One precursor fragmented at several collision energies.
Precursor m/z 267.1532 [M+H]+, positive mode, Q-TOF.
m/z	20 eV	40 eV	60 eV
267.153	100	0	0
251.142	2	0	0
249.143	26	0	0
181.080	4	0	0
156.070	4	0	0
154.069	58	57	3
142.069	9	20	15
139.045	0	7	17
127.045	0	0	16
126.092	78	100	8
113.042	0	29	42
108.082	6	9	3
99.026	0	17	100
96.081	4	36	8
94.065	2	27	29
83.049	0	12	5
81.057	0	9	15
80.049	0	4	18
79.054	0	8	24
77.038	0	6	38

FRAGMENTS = 249.143 C14H21N2S+; 154.069 C8H12NS+; 142.069 C7H12NS+; 139.045 C7H9NS+; 127.045 C6H9NS+; 126.092 C7H12NO+; 96.081 C6H10N+; 94.065 C6H8N+
FORMULA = C14H22N2OS
SMILES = CC(C)(C)c1csc(CN2CC(O)(C3CC3)C2)n1
